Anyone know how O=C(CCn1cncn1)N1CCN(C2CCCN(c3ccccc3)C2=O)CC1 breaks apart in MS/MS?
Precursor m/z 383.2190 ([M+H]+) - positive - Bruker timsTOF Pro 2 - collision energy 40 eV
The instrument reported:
#mz	Abund
98.062	3
124.051	10
124.076	7
131.073	3
139.124	5
146.097	100
148.113	10
193.134	41
217.135	2
260.176	6
262.167	40
314.186	10
